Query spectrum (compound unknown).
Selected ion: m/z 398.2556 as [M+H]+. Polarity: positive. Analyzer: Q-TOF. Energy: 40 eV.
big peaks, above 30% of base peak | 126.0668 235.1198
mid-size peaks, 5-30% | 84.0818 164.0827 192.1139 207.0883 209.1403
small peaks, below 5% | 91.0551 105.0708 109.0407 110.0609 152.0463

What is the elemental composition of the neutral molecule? C22H31N5O2
Proposed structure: COc1ccnc(NC2CCN(C(=O)NCC(C)(C)Cc3ccccc3)CC2)n1
Q: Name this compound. N-(2,2-dimethyl-3-phenylpropyl)-4-[(4-methoxypyrimidin-2-yl)amino]piperidine-1-carboxamide
